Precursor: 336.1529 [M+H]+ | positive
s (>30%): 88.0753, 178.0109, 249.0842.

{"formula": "C14H20F3N3O3", "fragments": "249.0842 C10H12F3N2O2+; 178.0109 C6H3F3NO2+; 88.0753 C4H10NO+", "groups": "amide, tertiary amine, morpholine, trifluoromethyl", "smiles": "Cc1noc(C(F)(F)F)c1C(=O)NCC(C)(C)N1CCOCC1", "instrument": "Orbitrap ID-X", "collision_energy": "NCE 30%"}
